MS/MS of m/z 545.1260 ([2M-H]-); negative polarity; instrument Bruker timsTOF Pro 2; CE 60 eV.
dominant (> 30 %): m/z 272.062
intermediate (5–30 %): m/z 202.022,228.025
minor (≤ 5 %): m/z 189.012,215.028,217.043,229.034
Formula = C12H11N5OS
Fragments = 272.062 C12H10N5OS-
Smiles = c1(C=Cc2nc(=O)c3c(C)csc3[nH]2)cnnn1C
